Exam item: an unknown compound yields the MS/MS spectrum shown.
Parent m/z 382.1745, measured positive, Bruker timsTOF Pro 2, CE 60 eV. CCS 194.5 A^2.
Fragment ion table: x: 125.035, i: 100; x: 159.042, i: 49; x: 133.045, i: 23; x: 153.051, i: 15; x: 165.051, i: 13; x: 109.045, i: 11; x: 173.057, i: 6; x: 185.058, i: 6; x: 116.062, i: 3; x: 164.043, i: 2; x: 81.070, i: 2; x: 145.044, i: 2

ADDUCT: [M+H]+
NEUTRAL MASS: 381.1664
PRECURSOR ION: C19H23F3N3O2+
FRAGMENTS: 159.042 C8H6F3+; 153.051 C9H7F2+; 125.035 C5H5N2O2+
FORMULA: C19H22F3N3O2
RDBE: 9
GROUPS: amide; phenol; benzene ring; pyrazole; trifluoromethyl
SMILES: Cn1nc(C(=O)NC(c2cccc(C(F)(F)F)c2)C2CCCCC2)cc1O
NAME: N-{cyclohexyl[3-(trifluoromethyl)phenyl]methyl}-5-hydroxy-1-methyl-1H-pyrazole-3-carboxamide
